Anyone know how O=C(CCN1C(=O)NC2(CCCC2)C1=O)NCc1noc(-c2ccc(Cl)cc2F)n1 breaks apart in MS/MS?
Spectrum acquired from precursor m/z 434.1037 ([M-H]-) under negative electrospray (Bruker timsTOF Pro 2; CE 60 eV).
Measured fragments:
Strong at m/z 128.9908 [C6H3ClF-], 148.9908 [C7H2ClN2-], 196.9922 [C8H3ClFN2O-].
Medium at m/z 108.9844 [C6H2Cl-], 153.0675 [C7H9N2O2-], 153.9867, 176.9859 [C8H2ClN2O-].
